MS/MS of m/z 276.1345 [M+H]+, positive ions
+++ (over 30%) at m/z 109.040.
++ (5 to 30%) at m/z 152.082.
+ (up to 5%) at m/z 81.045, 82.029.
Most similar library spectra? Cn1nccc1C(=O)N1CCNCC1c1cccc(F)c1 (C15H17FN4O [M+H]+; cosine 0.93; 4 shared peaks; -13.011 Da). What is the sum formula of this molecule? C14H17N3O3. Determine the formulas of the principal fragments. 152.082 C7H10N3O+; 109.040 C5H5N2O+. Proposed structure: COc1ccc(OCCNC(=O)c2cnn(C)c2)cc1. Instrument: Bruker timsTOF Pro 2. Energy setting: 20/40/60 eV combined. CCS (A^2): 167.2.
